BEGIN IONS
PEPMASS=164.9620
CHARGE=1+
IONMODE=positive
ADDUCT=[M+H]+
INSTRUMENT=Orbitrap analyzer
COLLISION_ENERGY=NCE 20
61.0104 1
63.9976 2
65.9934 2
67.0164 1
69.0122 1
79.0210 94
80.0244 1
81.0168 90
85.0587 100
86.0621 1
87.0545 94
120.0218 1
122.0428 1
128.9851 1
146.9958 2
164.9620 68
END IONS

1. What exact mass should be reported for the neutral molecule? 163.9544
2. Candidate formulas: C4H2Cl2N2O (+1.9 ppm), C3H2ClN2O2P (+2.9 ppm)
3. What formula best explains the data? C4H2Cl2N2O
4. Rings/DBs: 4
